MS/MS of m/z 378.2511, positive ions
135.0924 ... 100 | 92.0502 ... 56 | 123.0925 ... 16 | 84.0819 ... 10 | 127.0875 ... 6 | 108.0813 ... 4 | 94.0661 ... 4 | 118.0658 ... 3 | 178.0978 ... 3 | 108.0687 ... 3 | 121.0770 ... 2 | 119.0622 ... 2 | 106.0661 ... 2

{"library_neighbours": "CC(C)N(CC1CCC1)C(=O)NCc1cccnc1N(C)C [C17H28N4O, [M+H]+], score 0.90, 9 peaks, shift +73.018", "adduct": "[M+H]+", "neutral_mass": "377.2427", "candidate_formulas": "C19H31N5O3 (+3.0 ppm), C13H32N9O2P (+5.7 ppm), C19H34ClF2N3 (+7.7 ppm); 20 CHNOPSFCl formulas within 10 ppm", "formula": "C19H31N5O3", "smiles": "O=C(NC1CCCN(C(=O)NCc2cccnc2N(C)C)C1)OC(C)(C)C", "name": "tert-butyl N-[1-({[2-(dimethylamino)pyridin-3-yl]methyl}carbamoyl)piperidin-3-yl]carbamate", "instrument": "Bruker timsTOF Pro 2", "collision_energy": "60 eV", "ccs": "193.5"}
